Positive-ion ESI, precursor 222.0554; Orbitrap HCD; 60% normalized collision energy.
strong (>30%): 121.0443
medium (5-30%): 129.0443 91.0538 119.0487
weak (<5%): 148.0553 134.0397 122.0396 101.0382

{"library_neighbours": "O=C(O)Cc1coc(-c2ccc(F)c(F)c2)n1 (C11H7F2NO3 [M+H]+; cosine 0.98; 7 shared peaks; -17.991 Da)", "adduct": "[M+H]+", "neutral_mass": "221.0488", "formula": "C11H8FNO3", "rdbe": "8", "groups": "carboxylic acid; benzene ring; aryl fluoride", "smiles": "o1cc(CC(=O)O)nc1-c1ccc(F)cc1", "name": "2-[2-(4-fluorophenyl)-1,3-oxazol-4-yl]acetic acid"}
